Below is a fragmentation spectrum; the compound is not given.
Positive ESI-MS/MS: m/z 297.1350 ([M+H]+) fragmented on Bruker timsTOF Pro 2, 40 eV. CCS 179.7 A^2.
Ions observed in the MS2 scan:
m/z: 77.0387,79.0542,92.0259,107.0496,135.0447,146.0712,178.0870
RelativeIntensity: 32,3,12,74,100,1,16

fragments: 178.0870 C10H12NO2+, 135.0447 C8H7O2+, 107.0496 C7H7O+, 79.0542 C6H7+, 77.0387 C6H5+
diagnostic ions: 135.0447 = methylenedioxybenzyl or methoxybenzoyl, 77.0387 = phenyl
formula: C16H16N4O2
rdbe: 11
smiles: COc1cccc(C(=O)NCCNc2ccc(C#N)nc2)c1
